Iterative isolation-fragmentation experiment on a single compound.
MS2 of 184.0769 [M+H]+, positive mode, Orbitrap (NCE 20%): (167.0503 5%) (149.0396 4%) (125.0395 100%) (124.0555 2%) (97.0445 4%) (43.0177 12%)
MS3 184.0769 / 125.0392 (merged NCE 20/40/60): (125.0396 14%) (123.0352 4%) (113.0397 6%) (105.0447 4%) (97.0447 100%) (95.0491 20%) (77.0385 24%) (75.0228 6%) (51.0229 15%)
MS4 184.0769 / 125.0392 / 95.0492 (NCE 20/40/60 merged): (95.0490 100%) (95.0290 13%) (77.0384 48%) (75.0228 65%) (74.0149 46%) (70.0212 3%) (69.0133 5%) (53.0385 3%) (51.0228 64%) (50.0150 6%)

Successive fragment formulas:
C9H11FNO2+, minus C2H5NO gives C7H6FO+
FORMULA	C9H10FNO2
SMILES	NC(CC(=O)O)c1cccc(F)c1
